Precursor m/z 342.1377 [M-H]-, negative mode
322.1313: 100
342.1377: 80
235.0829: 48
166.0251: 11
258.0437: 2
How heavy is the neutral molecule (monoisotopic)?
343.1456
Formula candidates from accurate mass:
C14H19F2N5O3 (-1.8 ppm), C9H19F6N5O2 (+2.0 ppm), C17H26FNOS2 (+2.9 ppm), C9H25N7O3S2 (-3.1 ppm), C15H23FN3O3P (-3.3 ppm); 23 CHNOPSFCl formulas within 5 ppm
Proposed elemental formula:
C14H19F2N5O3
Identify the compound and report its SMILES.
O=C(Cn1cc(NC(=O)N2CCC(F)(F)C2)cn1)N1CCOCC1
Which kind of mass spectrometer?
Orbitrap ID-X
Collision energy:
NCE 20
